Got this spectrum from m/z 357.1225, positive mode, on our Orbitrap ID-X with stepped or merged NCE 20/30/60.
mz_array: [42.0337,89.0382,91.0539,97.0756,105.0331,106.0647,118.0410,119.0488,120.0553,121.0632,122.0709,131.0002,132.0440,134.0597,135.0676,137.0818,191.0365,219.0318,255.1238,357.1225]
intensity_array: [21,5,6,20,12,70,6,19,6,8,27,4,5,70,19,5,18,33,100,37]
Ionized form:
[M+H]+
Q: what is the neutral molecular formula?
C17H17ClN6O
Predicted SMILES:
Cc1nn(C)cc1C=NNC(=O)c1ccc(Cn2cc(Cl)cn2)cc1
